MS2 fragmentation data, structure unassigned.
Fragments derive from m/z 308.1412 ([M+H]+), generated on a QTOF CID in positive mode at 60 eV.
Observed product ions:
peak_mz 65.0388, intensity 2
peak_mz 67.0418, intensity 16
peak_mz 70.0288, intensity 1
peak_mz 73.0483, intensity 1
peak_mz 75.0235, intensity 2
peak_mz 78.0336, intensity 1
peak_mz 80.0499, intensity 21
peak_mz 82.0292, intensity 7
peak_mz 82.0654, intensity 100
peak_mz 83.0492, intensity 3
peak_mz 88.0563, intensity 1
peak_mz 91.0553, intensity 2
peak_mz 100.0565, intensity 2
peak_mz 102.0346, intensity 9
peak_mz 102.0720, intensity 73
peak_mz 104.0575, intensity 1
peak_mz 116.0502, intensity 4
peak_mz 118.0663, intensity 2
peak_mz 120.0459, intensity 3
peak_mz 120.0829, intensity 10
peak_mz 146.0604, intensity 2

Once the [M+H]+ adduct is accounted for, M = 308.1412 - 1.0073 = 307.1339 Da.
Note: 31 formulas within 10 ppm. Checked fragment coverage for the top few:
C8H18FN9OS +0.1 ppm, 100%
C15H18FN3O3 +2.3 ppm, 100%
C9H19FN7O2P +5.7 ppm, 100%
C8H15F2N9O2 +7.3 ppm, 100%
In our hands C15H18FN3O3 and C8H15F2N9O2 covered the product ions equally; we went with C15H18FN3O3 (+2.3 ppm, RDBE 8).
Annotated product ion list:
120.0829 C5H11FNO+, loss of C10H8N2O2
116.0502 C5H7FNO+, loss of C10H12N2O2
102.0720 C5H9FN+, loss of C10H10N2O3
102.0346 C4H5FNO+, loss of C11H14N2O2
82.0654 C5H8N+, loss of C10H11FN2O3
82.0292 C4H4NO+, loss of C11H15FN2O2
80.0499 C5H6N+, loss of C10H13FN2O3
67.0418 C4H5N+, loss of C11H14FN2O3
Candidate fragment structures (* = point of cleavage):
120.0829 *N1CC(F)CC1CO
116.0502 *N1CC(F)CC1CO
102.0720 *CC1CC(F)CN1*
All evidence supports C15H18FN3O3 with the connectivity N#Cc1ccc(OCCNC(=O)N2CC(F)CC2CO)cc1.
